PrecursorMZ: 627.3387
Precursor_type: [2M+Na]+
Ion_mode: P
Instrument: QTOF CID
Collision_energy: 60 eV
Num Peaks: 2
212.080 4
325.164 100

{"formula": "C16H22N4O2", "precursor_ion": "C32H44N8NaO4+", "fragments": "325.164 C16H22N4NaO2+, 212.080 C10H11N3NaO+", "groups": "amide; methoxy; tertiary amine; pyridine; pyrrolidine; imidazole", "smiles": "COC1CC(C(=O)NCc2cn3cccc(C)c3n2)N(C)C1", "name": "(2S,4S)-4-methoxy-1-methyl-N-({8-methylimidazo[1,2-a]pyridin-2-yl}methyl)pyrrolidine-2-carboxamide"}
